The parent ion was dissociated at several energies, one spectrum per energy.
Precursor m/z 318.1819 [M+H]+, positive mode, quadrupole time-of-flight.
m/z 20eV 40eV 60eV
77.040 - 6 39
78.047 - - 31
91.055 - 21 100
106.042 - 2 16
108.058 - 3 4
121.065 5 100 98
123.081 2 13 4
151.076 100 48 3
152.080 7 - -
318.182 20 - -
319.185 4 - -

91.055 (C7H7+) becomes the base peak at high energy, while 151.076 (C9H11O2+) holds that role at low energy.
1. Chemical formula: C17H23N3O3
2. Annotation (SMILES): COc1ccc(OC)c(CNc2nnc(CC3CCCC3)o2)c1
